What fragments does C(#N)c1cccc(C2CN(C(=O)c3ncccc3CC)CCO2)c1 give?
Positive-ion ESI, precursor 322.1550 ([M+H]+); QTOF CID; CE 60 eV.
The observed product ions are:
77.0392 0.20 "C6H5+"
78.0344 0.34 "C5H4N+"
79.0547 0.12 "C6H7+"
80.0501 0.05 "C5H6N+"
106.0656 1.00 "C7H8N+"
